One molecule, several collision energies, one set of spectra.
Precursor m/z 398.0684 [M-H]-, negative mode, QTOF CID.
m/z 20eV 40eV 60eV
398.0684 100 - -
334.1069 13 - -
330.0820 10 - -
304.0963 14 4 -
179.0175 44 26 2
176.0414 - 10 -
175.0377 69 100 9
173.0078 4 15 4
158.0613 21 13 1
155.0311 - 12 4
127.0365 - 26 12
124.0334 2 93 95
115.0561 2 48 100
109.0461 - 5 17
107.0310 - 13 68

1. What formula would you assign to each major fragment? 334.1069 C18H15F3NO2-, 304.0963 C17H13F3NO-, 179.0175 C9H7O2S-, 175.0377 C8H6F3O-, 158.0613 C10H8NO-, 155.0311 C8H5F2O-, 127.0365 C7H5F2-, 124.0334 C7H5FO-
2. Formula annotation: C18H16F3NO4S
3. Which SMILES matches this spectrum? O=C(Cc1ccc(OC(F)F)c(F)c1)NC1CS(=O)(=O)Cc2ccccc21
